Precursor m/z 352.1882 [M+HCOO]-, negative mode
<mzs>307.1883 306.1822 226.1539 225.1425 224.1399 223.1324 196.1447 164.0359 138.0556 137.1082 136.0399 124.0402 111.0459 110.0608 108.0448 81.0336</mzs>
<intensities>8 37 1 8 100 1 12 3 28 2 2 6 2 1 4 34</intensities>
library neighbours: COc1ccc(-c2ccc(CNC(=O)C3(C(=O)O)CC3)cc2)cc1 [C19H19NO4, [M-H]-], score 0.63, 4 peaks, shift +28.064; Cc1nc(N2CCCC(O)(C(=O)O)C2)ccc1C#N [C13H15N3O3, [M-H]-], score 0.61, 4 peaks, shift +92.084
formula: C16H25N3O3
precursor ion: C17H26N3O5-
fragments: 306.1822 C16H24N3O3-, 224.1399 C11H18N3O2-, 81.0336 C5H5O-
groups: amide, tertiary amine, piperidine, furan
smiles: Cc1occc1C(=O)NCC(=O)NCCN1CCCCC1C
name: 2-[(2-methylfuran-3-yl)formamido]-N-[2-(2-methylpiperidin-1-yl)ethyl]acetamide
instrument: Bruker timsTOF Pro 2
collision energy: 40 eV
ccs: 184.1
